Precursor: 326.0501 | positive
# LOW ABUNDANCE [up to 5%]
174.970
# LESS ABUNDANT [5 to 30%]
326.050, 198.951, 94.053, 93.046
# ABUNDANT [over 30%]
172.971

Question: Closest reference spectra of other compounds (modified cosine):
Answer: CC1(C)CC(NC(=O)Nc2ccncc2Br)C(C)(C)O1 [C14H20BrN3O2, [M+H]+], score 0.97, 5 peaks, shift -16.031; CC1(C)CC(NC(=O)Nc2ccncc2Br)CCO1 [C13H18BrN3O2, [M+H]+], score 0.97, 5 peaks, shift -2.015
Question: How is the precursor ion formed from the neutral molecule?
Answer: [M+H]+
Question: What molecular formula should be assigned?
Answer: C13H16BrN3O2
Question: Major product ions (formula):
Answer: 198.951 C6H4BrN2O+, 172.971 C5H6BrN2+, 94.053 C5H6N2+, 93.046 C5H5N2+
Question: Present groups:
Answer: urea; pyridine; aryl bromide
Question: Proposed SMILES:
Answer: CC1(C)OCC2CC21NC(=O)Nc1ccncc1Br
Question: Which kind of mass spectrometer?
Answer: Bruker timsTOF Pro 2
Question: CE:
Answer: 20/40/60 eV combined
Question: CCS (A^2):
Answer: 165.0
